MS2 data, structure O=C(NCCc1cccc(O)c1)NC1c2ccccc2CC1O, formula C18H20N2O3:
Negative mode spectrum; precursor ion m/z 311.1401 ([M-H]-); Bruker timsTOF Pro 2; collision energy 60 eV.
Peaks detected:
* 119.050=100
* 106.042=41
* 130.066=38
* 128.052=17
* 136.075=16
* 107.050=15
* 91.056=8
